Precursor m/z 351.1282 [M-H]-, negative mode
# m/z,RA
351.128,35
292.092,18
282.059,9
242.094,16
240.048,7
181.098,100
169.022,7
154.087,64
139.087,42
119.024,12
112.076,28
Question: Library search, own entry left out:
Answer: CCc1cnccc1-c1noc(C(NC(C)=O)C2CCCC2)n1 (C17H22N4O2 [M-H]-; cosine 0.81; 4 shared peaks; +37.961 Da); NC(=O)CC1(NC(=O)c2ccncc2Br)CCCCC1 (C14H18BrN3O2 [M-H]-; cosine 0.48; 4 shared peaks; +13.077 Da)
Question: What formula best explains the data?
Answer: C16H18F2N4O3
Question: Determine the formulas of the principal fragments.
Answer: 292.092 C14H12F2N3O2-; 242.094 C13H12N3O2-; 112.076 C6H10NO-
Question: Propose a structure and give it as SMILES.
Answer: CC(=O)NC(c1nc(-c2ccnc(OC(F)F)c2)no1)C1CCCC1
Question: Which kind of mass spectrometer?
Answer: Bruker timsTOF Pro 2
Question: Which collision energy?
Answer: 20/40/60 eV combined
Question: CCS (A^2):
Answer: 188.6
